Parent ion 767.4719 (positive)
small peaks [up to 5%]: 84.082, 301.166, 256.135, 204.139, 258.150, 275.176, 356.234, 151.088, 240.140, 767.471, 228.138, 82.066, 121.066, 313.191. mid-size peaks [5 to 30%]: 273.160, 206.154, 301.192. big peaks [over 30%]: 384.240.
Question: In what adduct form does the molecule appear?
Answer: [2M+H]+
Question: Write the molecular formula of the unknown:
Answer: C21H29N5O2
Question: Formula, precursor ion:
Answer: C42H59N10O4+
Question: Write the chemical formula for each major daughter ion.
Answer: 384.240 C21H30N5O2+; 301.166 C16H21N4O2+; 206.154 C13H20NO+; 204.139 C13H18NO+; 84.082 C5H10N+
Question: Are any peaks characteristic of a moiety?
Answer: 84.082 = tetrahydropyridinium (piperidine type)
Question: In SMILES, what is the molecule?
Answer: COc1ccc(CC2CCCCN2C(=O)c2cn(C3CCNCC3)nn2)cc1
Question: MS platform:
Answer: Bruker timsTOF Pro 2
Question: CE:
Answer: stepped 20/40/60 eV
Question: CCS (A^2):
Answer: 280.1
